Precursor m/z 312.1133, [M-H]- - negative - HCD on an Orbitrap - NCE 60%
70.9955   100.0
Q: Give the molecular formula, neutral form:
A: C12H19N5O3S
Q: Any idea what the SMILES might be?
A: COC(=O)N1CCN(CCNC(=O)c2snnc2C)CC1
